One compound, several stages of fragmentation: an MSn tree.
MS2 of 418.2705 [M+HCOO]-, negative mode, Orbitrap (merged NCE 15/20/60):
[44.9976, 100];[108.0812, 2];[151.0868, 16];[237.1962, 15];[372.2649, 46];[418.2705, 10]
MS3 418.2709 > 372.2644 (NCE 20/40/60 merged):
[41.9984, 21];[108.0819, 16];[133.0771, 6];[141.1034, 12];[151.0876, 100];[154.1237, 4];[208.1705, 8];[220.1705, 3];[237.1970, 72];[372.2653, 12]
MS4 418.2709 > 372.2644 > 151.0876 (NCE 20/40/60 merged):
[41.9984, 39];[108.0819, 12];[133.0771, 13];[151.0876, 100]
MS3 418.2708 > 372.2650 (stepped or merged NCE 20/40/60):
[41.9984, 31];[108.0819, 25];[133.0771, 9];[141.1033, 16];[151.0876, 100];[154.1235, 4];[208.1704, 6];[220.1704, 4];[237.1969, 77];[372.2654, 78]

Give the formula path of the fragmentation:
C23H36N3O4- -(CH2O2)-> C22H34N3O2- -(C14H23NO)-> C8H11N2O-
1. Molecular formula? C22H35N3O2
2. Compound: N-cycloheptyl-2-[1-(3,4,5-trimethyl-1H-pyrrole-2-carbonyl)piperidin-4-yl]acetamide
3. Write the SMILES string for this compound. Cc1[nH]c(C(=O)N2CCC(CC(=O)NC3CCCCCC3)CC2)c(C)c1C
